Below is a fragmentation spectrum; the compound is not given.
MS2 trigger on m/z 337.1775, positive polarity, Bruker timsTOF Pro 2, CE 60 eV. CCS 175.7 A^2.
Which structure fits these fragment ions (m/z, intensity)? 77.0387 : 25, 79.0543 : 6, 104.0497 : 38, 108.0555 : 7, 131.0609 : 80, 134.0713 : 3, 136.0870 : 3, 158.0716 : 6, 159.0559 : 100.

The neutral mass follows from [M+H]+ as 337.1775 - 1.0073 = 336.1702 Da.
41 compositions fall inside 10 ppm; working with C18H20N6O (+1.1 ppm; RDBE 12).
Assign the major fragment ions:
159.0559 C9H7N2O+, loss of C9H14N4
158.0716 C9H8N3+, loss of C9H13N3O
136.0870 C7H10N3+, loss of C11H11N3O
131.0609 C8H7N2+, loss of C10H14N4O
108.0555 C5H6N3+, loss of C13H15N3O
Candidate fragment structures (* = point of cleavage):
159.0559 *C(=O)c1cn2ccc(C)cc2n1
131.0609 *c1cn2ccc(C)cc2n1
The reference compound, Cc1ccn2cc(C(=O)N3CCCN(c4cccnn4)CC3)nc2c1, has the formula C18H20N6O.
